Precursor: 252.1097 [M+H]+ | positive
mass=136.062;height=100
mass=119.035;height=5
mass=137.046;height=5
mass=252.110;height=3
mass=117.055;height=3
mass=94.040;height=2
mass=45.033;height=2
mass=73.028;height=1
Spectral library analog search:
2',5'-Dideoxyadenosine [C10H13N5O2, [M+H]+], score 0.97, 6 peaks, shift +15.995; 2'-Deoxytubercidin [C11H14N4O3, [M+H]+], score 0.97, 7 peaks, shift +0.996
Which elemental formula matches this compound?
C10H13N5O3
Which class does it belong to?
Nucleosides, nucleotides, and analogues > Purine nucleosides > Purine 2-deoxyribonucleosides
What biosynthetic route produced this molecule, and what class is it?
Carbohydrates / Nucleosides
Q: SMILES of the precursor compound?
Nc1ncnc2c1ncn2C1CC(O)C(CO)O1
Identify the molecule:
2'-deoxyadenosine
Instrument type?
Orbitrap ID-X
CE:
stepped or merged NCE 15/20/60
